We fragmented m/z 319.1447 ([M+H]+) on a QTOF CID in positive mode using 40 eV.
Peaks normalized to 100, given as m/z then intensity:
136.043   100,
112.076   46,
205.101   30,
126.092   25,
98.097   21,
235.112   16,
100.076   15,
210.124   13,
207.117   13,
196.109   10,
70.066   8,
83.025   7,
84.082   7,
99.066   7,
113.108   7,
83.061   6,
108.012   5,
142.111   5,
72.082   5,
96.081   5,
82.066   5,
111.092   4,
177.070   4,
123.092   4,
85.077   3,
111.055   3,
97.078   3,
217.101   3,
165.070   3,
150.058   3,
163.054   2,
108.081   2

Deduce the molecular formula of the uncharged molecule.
C12H22N4O4S
Identify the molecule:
N-{2-[(2R,6R)-2-methyl-6-(3-methyl-1,2,4-oxadiazol-5-yl)morpholin-4-yl]ethyl}ethane-1-sulfonamide
Structure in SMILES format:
S(=O)(=O)(CC)NCCN1CC(C)OC(c2nc(C)no2)C1
